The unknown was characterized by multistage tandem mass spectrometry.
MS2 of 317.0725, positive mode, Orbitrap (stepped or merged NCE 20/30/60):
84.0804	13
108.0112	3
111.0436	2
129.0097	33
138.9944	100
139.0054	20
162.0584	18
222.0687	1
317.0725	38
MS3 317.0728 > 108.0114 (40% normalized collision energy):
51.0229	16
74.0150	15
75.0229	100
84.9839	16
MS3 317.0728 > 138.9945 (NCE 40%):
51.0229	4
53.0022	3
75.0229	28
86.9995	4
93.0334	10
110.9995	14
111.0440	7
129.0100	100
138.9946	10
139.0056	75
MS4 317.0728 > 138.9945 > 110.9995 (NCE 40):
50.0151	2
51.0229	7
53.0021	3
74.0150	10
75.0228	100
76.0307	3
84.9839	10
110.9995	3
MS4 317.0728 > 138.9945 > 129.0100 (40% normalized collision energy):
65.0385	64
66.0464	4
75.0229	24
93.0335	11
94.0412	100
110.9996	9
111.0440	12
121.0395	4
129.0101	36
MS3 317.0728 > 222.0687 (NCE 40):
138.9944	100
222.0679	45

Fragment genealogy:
C13H18ClN2O3S+ -(C11H12ClNO)-> C2H6NO2S+
C13H18ClN2O3S+ -(C6H14N2O2S)-> C7H4ClO+ -(CO)-> C6H4Cl+
C13H18ClN2O3S+ -(CH5NO2S)-> C12H13ClNO+
{"adduct": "[M+H]+", "formula": "C13H17ClN2O3S", "smiles": "CS(=O)(=O)N1CCCC(NC(=O)c2cccc(Cl)c2)C1"}
